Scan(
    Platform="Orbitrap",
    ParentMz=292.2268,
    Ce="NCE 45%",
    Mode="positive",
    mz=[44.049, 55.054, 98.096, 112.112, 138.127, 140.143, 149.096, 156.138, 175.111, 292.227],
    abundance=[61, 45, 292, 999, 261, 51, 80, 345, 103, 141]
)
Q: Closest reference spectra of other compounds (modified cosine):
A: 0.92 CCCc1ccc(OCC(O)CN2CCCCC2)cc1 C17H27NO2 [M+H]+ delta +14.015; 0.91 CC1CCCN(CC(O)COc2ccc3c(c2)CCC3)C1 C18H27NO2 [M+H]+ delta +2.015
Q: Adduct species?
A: [M+H]+
Q: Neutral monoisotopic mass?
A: 291.2198
Q: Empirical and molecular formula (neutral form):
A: C18H29NO2
Q: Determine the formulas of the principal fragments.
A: 175.111 C12H15O+; 156.138 C9H18NO+; 138.127 C9H16N+; 112.112 C7H14N+; 98.096 C6H12N+
Q: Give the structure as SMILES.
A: Cc1cc(C)c(C)c(OCC(O)CN2CCCCC2C)c1
